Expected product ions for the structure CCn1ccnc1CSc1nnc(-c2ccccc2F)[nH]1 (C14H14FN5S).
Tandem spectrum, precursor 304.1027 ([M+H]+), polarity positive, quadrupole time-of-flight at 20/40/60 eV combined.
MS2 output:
304.103 100
164.063 3
141.049 5
109.077 79
81.045 23
